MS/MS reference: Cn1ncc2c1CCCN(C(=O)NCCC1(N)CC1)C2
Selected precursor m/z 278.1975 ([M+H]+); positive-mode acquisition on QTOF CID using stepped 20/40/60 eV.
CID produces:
[195.125 <693> [C9H15N4O+], 178.098 <250> [C9H12N3O+], 152.119 <764> [C8H14N3+], 127.087 <360> [C6H11N2O+], 123.092 <34> [C7H11N2+], 109.077 <966> [C6H9N2+], 98.061 <46> [C5H8NO+], 84.081 <999> [C5H10N+]]
Ion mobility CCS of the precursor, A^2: 166.1
